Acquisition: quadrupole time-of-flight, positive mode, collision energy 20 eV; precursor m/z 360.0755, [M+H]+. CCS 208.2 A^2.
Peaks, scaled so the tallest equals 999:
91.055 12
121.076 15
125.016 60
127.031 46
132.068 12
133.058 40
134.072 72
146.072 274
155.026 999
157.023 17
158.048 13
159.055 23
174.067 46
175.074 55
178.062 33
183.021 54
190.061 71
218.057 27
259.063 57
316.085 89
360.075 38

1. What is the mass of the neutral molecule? 359.0673
2. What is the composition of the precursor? C17H15ClN3O4+
3. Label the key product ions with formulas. 316.085 C16H15ClN3O2+, 155.026 C8H8ClO+, 134.072 C7H8N3+
4. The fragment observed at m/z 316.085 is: C16H15ClN3O2+
5. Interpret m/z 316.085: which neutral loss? CO2
6. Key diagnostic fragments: 125.016 = chlorobenzyl
7. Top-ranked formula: C17H14ClN3O4
8. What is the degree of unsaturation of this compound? 12
9. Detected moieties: amide, benzene ring, aryl chloride
10. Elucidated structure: O=c1[nH]c(-c2cccc(NC(=O)COc3cccc(Cl)c3C)c2)no1
